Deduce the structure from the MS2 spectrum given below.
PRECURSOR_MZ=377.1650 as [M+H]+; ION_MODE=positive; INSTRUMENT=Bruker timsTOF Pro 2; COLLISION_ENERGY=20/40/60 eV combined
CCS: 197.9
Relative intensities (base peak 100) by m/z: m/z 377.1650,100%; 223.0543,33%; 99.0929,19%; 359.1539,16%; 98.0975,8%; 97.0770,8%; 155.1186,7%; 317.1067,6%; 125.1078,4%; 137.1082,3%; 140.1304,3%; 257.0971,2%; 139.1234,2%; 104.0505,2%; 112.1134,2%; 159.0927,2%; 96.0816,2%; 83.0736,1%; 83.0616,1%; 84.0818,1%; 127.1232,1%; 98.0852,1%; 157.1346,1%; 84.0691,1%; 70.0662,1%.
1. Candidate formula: C18H24N4O3S
2. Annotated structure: OC(CC)CN1CCN(S(=O)(=O)c2cnc(-c3ccccc3)nc2)CC1
